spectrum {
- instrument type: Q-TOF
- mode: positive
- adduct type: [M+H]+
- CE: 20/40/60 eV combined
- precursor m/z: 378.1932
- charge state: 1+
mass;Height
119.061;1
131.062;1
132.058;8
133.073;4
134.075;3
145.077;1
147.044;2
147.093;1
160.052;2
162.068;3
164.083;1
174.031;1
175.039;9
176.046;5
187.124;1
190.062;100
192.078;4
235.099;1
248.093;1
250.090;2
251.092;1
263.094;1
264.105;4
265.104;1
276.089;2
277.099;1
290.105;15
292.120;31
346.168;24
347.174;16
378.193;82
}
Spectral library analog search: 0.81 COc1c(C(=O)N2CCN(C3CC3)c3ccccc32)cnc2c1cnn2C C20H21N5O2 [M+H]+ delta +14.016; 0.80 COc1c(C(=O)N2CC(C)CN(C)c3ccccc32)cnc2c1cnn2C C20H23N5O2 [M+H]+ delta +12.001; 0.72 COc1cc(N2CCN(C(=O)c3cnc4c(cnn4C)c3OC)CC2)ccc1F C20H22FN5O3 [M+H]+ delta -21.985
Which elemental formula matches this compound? C21H23N5O2
What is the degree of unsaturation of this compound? 13
Any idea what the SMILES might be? COc1c(C(=O)N2CCN(CC3CC3)c3ccccc32)cnc2c1cnn2C
